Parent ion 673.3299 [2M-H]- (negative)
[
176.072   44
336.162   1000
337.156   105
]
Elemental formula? C18H24FNO4. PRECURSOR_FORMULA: C36H47F2N2O8-. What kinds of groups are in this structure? carboxylic acid; amide; methoxy; benzene ring; piperidine; aryl fluoride. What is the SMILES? COC(C)(C(=O)N1CCC(CCC(=O)O)CC1)c1ccccc1F. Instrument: Bruker timsTOF Pro 2. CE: stepped 20/40/60 eV. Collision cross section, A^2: 252.1.
